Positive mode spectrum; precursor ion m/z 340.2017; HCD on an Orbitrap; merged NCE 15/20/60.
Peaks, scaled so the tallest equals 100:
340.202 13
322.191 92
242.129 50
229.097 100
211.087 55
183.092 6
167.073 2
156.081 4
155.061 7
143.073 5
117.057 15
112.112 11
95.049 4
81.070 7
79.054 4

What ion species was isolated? [M+H]+
Deduce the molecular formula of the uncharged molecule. C20H25N3O2
Inferred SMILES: CN(CC1(O)CCCC1)C(=O)c1nn(-c2ccccc2)c2c1CCC2
